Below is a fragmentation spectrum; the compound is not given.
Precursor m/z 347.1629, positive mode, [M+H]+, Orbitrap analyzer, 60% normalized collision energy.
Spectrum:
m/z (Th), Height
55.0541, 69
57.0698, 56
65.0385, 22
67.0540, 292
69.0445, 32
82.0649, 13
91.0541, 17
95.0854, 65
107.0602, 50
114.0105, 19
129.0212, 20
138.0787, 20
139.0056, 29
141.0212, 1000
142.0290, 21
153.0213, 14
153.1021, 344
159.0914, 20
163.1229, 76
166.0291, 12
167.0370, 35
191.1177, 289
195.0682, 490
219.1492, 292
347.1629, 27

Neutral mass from [M+H]+: 347.1629 - 1.0073 = 346.1556 Da.
formula_candidates=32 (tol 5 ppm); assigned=C18H23ClN4O; error=-1.2 ppm; rdbe=9
Observed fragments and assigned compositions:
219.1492 C13H19N2O+, loss of C5H5ClN2
195.0682 C10H12ClN2+, loss of C8H12N2O
153.1021 C8H13N2O+, loss of C10H11ClN2
141.0212 C6H6ClN2+, loss of C12H18N2O
67.0540 C5H7+, loss of C13H17ClN4O
Interpreted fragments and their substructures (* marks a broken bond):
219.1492 *CCC(CC*)n1nc(C(C)(C)C)ccc1=O
195.0682 *C1CCN(c2ccncc2Cl)CC1
153.1021 *n1nc(C(C)(C)C)ccc1=O
Verdict: CC(C)(C)c1ccc(=O)n(C2CCN(c3ccncc3Cl)CC2)n1 (formula C18H23ClN4O).
Closely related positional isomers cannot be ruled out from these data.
